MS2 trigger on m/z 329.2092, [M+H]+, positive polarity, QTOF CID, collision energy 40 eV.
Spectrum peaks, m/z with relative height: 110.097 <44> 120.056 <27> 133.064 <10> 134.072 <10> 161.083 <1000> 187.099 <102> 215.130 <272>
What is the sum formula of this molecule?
C17H24N6O
Predicted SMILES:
Cc1cc2c(N3CCC(N4CCCC4C(N)=O)CC3)nccn2n1
